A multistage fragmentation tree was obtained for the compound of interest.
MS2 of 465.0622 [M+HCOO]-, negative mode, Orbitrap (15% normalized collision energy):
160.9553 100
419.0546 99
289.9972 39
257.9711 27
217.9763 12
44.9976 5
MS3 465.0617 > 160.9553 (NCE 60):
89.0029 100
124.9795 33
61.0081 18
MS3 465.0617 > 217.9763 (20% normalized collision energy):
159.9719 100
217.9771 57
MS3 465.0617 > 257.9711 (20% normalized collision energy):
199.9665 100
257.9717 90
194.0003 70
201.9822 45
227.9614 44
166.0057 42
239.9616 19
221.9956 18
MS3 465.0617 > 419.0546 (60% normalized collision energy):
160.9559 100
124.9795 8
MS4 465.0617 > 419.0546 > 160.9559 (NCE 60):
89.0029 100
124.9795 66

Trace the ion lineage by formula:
C21H19Cl2N2O6- -(C11H13NO3)-> C10H6Cl2NO3-
C21H19Cl2N2O6- -(CH2O2)-> C20H17Cl2N2O4- -(C14H14N2O3)-> C6H3Cl2O-
- Which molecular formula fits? C20H18Cl2N2O4
- Which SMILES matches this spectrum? COC(=O)C(Cc1c[nH]c2ccccc12)NC(=O)COc1ccc(Cl)cc1Cl
